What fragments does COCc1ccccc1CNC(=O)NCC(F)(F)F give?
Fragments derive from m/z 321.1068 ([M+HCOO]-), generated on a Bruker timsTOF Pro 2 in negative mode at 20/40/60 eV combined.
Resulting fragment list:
m/z intensity
78.017 91
103.995 51
124.000 33
133.053 32
148.077 118
176.071 355
228.083 43
255.096 873
275.102 999
Ion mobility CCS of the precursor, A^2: 169.2
